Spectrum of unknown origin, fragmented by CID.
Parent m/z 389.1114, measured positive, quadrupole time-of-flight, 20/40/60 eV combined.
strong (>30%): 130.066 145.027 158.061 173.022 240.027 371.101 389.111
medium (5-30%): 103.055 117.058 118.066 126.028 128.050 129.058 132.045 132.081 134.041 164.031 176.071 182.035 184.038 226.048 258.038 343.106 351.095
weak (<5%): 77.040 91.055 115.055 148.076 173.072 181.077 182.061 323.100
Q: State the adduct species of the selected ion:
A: [M+H]+
Q: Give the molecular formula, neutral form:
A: C20H15F3N2O3
Q: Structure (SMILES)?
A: O=C(c1cc(-c2ccccc2C(F)(F)F)on1)N1CC(CO)c2ccccc21
